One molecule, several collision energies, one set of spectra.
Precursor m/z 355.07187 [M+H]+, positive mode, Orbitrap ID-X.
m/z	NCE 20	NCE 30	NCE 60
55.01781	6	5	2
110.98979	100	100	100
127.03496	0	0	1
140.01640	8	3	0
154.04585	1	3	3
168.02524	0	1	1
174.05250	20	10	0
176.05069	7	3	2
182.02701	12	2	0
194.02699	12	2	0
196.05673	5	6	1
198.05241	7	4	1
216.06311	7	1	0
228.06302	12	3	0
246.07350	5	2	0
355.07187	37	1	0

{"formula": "C16H13F3N2O2S", "smiles": "C(F)(F)(F)c1ccccc1NC(=O)C1CN(C(=O)c2cccs2)C1"}
